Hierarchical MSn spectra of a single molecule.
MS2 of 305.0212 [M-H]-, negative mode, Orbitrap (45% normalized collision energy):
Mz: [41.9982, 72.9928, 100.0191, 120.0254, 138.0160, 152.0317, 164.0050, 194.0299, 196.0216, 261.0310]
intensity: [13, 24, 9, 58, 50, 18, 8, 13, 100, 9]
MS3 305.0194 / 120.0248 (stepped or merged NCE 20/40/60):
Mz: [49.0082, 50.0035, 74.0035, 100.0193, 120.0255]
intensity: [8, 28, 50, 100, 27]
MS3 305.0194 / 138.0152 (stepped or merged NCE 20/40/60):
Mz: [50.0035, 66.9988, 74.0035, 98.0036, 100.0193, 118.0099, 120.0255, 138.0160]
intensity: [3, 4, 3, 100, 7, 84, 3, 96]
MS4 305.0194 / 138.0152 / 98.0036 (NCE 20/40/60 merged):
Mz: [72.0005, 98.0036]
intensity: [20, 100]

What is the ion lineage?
C14H7F2N2O2S-, minus C7H4FNO2S gives C7H3FN-
C14H7F2N2O2S-, minus C7H5NO2S gives C7H2F2N-, minus F2H2 gives C7N-
- Anyone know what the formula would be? C14H8F2N2O2S
- Structure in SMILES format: O=C(Nc1cc(-c2ccsc2)no1)c1ccc(F)c(F)c1
